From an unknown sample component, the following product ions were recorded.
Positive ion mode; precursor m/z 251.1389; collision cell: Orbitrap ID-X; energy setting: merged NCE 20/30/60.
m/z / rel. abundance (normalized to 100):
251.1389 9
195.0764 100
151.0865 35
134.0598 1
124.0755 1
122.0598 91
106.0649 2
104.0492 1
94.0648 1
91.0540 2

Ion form [M+H]+; neutral M computed as 251.1389 - 1.0073 = 250.1316.
There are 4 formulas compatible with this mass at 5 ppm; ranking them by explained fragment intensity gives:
C13H18N2O3 -0.5 ppm, 100%
C11H20F2N2S +0.4 ppm, 43%
C7H19N6O2P +3.7 ppm, 16%
Peak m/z 122.0598 is consistent with C7H8NO+, a subformula of C13H18N2O3 but not of C11H20F2N2S.
Assigned: C13H18N2O3; ppm error -0.5; rings + double bonds 6.
Interpretation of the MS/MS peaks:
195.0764 C9H11N2O3+, loss of butene (C4H8)
151.0865 C8H11N2O+, loss of C5H8O2 (Boc group as isobutene + CO2)
122.0598 C7H8NO+, loss of C6H11NO2
Pretty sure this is CC(C)(C)OC(=O)N1CCc2[nH]c(=O)ccc2C1 - formula checks out as C13H18N2O3.
